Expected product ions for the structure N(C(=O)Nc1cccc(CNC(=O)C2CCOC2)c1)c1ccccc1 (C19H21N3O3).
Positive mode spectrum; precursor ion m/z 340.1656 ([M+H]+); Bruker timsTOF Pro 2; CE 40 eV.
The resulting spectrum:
mass_to_charge <- c(77.040, 93.059, 94.066, 106.066, 132.045, 165.071, 180.082, 182.097, 197.072, 197.108, 207.093, 208.077, 210.079, 225.103)
ab <- c(33, 51, 176, 201, 999, 21, 43, 47, 24, 23, 47, 38, 41, 300)
CCS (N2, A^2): 180.5
